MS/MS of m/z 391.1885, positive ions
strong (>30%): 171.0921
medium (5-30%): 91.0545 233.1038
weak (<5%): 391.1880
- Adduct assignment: [M+H]+
- Possible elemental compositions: C21H22N6O2 (+2.0 ppm), C14H31FN2O7S (-6.1 ppm), C10H28ClFN10OS (-7.3 ppm), C19H21F3N6 (+8.3 ppm); 103 CHNOPSFCl formulas within 10 ppm
- Which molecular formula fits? C21H22N6O2
- MS2 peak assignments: 233.1038 C11H13N4O2+; 171.0921 C11H11N2+; 91.0545 C7H7+
- Unsaturation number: 14
- Notes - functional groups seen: amide, lactam, benzene ring, pyridine, piperazine, imidazole
- Proposed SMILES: O=C1CN(c2ccnc(C(=O)NCc3ccc(Cn4ccnc4)cc3)c2)CCN1
- Known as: N-({4-[(1H-imidazol-1-yl)methyl]phenyl}methyl)-4-(3-oxopiperazin-1-yl)pyridine-2-carboxamide
- MS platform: Bruker timsTOF Pro 2
- Which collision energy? 20 eV
- Collision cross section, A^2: 203.9
